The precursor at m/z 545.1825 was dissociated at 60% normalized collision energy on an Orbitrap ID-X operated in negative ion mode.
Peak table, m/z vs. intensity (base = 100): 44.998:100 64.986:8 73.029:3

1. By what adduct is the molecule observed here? [M+HCOO]-
2. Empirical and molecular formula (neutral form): C25H31F3O5S
3. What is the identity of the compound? Fluticasone propionate
4. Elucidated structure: CCC(=O)OC1(C(=O)SCF)C(C)CC2C3CC(F)C4=CC(=O)C=CC4(C)C3(F)C(O)CC21C
